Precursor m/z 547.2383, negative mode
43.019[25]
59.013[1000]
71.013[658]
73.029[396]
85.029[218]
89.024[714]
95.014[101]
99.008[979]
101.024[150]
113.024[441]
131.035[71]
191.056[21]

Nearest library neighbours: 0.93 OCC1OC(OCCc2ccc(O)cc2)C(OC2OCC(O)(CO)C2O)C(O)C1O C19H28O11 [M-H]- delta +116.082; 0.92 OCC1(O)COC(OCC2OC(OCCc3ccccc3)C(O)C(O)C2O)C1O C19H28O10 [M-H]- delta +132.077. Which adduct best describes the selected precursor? [M+HCOO]-. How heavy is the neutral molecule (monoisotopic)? 502.2414. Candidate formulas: C29H40ClO3P (-0.5 ppm), C24H38O11 (-2.6 ppm), C20H42N2O8S2 (+3.7 ppm), C22H38ClF3N2O5 (-4.1 ppm); 122 CHNOPSFCl formulas within 5 ppm. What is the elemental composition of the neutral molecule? C24H38O11. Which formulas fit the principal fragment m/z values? 99.008 C4H3O3-; 89.024 C3H5O3-; 59.013 C2H3O2-. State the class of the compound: Fatty acyl glycosides. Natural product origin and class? Terpenoids; Apocarotenoids. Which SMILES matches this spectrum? CC1=CC(=O)CC(C)(C)C1C=CC(C)OC1OC(CO)C(O)C(O)C1OC1OCC(O)(CO)C1O. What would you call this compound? Salvionoside B. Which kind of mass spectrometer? Orbitrap ID-X. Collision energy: NCE 60%.
